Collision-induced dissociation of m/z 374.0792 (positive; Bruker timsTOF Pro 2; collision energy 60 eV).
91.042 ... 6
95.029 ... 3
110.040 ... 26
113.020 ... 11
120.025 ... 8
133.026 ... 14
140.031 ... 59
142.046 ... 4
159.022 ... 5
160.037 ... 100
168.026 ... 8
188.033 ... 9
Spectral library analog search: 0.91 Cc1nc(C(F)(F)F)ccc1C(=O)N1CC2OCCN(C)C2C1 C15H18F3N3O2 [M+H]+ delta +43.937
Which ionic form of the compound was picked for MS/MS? [M+H]+
Candidate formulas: C23H10F3NO (+1.3 ppm), C15H14F3N3O3S (+3.0 ppm), C7H19ClF3N7OS2 (-3.7 ppm), C16H13FN5O3P (-5.6 ppm), C9H19F4N3O4S2 (-9.1 ppm); 145 CHNOPSFCl formulas within 10 ppm
Empirical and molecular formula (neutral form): C15H14F3N3O3S
Which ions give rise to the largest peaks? 188.033 C8H5F3NO+, 168.026 C8H4F2NO+, 160.037 C7H5F3N+, 140.031 C7H4F2N+, 120.025 C7H3FN+
Please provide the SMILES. CCOC(=O)c1sc(NC(=O)c2ccc(C(F)(F)F)nc2C)nc1C
